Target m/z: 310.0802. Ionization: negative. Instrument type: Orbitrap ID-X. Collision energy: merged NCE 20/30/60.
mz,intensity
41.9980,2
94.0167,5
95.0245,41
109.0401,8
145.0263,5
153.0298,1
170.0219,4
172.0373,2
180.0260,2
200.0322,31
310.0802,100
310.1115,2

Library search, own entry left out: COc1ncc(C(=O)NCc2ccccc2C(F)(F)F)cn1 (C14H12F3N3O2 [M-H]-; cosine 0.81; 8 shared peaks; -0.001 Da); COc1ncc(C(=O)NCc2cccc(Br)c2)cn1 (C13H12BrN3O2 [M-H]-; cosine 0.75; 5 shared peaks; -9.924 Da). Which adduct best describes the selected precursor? [M-H]-. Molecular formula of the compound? C14H12F3N3O2. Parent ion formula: C14H11F3N3O2-. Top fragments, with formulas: 145.0263 C7H4F3-; 109.0401 C5H5N2O-; 95.0245 C4H3N2O-; 94.0167 C4H2N2O-. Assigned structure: c1nc(OC)ncc1C(=O)NCc1ccc(C(F)(F)F)cc1. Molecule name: 2-METHOXY-N-{[4-(TRIFLUOROMETHYL)PHENYL]METHYL}PYRIMIDINE-5-CARBOXAMIDE.
